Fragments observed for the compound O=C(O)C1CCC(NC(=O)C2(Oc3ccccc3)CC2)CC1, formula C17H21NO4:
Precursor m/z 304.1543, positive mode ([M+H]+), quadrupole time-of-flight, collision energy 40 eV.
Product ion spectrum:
m, 5-30% at m/z 77.0392 79.0547 83.0858 103.0546.
s, above 30% of base peak at m/z 81.0703 105.0703 126.0917 133.0651.
CCS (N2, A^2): 172.3
